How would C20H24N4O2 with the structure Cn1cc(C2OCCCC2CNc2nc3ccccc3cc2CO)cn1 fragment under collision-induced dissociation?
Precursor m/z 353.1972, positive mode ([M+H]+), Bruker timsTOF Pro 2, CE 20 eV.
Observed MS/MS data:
(187.0872 1000)
(353.1981 303)
(169.0765 109)
(179.1184 81)
(142.0656 80)
(167.1183 51)
